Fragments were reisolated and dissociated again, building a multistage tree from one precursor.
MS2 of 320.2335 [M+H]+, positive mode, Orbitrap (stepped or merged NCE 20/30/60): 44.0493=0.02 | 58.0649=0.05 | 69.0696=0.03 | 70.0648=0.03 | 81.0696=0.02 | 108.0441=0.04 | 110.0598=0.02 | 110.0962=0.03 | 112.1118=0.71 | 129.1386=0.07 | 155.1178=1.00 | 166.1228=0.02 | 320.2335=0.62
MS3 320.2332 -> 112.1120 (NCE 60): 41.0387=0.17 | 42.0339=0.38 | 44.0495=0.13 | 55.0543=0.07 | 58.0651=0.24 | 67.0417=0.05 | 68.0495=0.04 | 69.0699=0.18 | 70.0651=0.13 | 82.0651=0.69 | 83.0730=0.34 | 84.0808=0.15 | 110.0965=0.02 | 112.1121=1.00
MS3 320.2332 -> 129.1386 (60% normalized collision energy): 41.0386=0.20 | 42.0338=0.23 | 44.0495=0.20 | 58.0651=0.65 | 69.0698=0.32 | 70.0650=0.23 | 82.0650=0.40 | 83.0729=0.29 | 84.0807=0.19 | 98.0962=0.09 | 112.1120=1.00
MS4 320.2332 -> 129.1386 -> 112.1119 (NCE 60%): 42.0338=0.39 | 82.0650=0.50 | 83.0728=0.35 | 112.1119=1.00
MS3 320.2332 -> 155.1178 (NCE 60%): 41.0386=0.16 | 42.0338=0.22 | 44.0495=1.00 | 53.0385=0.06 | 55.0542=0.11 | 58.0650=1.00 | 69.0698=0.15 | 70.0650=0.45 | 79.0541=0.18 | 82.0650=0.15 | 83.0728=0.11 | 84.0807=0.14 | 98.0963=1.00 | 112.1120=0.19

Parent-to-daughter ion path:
C18H30N3O2+ -(C11H16N2O2)-> C7H14N+
C18H30N3O2+ -(C11H13NO2)-> C7H17N2+ -(H3N)-> C7H14N+
C18H30N3O2+ -(C10H15NO)-> C8H15N2O+
Give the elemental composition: C18H29N3O2. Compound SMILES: N1(C)CCC(CNC(=O)Nc2ccc(OCCCC)cc2)CC1.
